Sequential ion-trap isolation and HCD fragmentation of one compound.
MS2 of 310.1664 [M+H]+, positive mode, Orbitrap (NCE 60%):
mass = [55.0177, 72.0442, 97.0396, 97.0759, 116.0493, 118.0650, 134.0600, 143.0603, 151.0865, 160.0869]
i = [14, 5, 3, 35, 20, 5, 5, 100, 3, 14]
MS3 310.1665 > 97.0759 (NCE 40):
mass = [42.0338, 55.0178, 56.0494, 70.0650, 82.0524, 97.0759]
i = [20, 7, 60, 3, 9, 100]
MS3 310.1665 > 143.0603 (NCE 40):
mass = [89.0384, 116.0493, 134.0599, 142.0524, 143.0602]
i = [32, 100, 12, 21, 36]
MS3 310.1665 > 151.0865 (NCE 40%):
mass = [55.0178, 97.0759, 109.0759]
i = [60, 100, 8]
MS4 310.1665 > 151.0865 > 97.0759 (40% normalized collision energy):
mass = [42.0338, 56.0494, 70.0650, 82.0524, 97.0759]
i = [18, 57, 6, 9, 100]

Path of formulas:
C17H20N5O+ -(C12H11N3O)-> C5H9N2+
C17H20N5O+ -(C8H13N3O)-> C9H7N2+
C17H20N5O+ -(C9H9N3)-> C8H11N2O+ -(C3H2O)-> C5H9N2+
1. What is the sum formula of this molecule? C17H19N5O
2. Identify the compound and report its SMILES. Cc1cc(C)n(CCC(=O)NN=Cc2c[nH]c3ccccc23)n1
